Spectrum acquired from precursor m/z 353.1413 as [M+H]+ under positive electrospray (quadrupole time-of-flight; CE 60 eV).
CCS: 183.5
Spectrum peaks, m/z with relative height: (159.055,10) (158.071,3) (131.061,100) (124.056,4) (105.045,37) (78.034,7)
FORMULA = C19H17FN4O2
SMILES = O=C1NCCN(C(=O)Cc2cn3ccccc3n2)C1c1ccccc1F
